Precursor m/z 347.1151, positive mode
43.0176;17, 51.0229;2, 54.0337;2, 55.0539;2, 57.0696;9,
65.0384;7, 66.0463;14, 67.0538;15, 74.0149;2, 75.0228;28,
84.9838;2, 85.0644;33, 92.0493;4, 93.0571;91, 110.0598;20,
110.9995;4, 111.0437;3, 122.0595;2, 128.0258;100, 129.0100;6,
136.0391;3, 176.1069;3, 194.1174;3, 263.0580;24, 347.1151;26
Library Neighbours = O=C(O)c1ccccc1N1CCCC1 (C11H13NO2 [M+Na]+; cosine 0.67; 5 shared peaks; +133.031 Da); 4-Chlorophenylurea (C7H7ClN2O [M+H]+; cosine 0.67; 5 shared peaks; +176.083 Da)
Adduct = [M+H]+
Neutral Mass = 346.1084
Formula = C18H19ClN2O3
Smiles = O=C(Nc1ccc(Cl)cc1)Nc1cccc(OCC2CCCO2)c1
Instrument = Orbitrap ID-X, MSn scans merged into one pseudo-MS2
Collision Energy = merged NCE 20/30/40/60
